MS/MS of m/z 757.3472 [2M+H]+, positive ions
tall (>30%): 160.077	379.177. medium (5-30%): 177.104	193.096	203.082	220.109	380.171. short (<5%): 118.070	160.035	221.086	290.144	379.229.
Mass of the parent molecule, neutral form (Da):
378.1692
Which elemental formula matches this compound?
C21H22N4O3
Major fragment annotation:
379.177 C21H23N4O3+, 220.109 C11H14N3O2+, 203.082 C11H11N2O2+, 193.096 C10H13N2O2+, 177.104 C10H13N2O+, 160.077 C10H10NO+
Groups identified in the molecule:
amide, lactam, benzene ring, pyridine
What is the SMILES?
CN1C(=O)CC(C(=O)NC2CC(=O)N(c3ccccc3)C2)C1c1cccnc1
Name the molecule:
rac-(2R,3R)-1-methyl-5-oxo-N-(5-oxo-1-phenylpyrrolidin-3-yl)-2-(pyridin-3-yl)pyrrolidine-3-carboxamide
Instrument:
Bruker timsTOF Pro 2
Collision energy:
60 eV
CCS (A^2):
260.2
